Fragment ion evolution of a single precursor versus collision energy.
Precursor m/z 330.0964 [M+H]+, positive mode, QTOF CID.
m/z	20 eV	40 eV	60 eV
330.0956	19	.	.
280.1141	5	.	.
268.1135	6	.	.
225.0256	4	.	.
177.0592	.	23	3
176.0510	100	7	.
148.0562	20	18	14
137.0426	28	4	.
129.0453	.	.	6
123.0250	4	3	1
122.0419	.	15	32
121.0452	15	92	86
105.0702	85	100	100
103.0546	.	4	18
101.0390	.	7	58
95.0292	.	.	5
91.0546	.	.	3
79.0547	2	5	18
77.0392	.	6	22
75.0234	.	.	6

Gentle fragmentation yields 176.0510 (C10H7FNO+) as the main ion, while stronger fragmentation makes 105.0702 (C8H9+) the main ion.
{"fragments": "177.0592 C10H8FNO+; 176.0510 C10H7FNO+; 148.0562 C9H7FN+; 105.0702 C8H9+; 103.0546 C8H7+; 79.0547 C6H7+", "formula": "C18H16FNO2S", "smiles": "Cc1cccc(CS(=O)Cc2coc(-c3ccc(F)cc3)n2)c1"}
